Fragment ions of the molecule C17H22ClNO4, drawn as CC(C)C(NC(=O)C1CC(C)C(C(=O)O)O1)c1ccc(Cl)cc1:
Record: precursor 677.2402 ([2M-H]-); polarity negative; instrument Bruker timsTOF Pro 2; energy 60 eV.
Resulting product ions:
+++ (over 30%)	338.1171
++ (5 to 30%)	251.0718,294.1271
+ (up to 5%)	236.0840
CCS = 256.6
